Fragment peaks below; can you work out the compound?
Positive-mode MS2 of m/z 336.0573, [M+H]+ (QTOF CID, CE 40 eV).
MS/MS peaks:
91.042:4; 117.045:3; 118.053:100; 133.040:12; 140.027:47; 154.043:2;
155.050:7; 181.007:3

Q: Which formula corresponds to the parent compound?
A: C15H14ClN3O2S
Q: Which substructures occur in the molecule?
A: aniline nitrogen; sulfonamide; benzene ring; pyridine; aryl chloride
Q: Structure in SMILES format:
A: CCN(c1ccccc1Cl)S(=O)(=O)c1c[nH]c2ncccc12
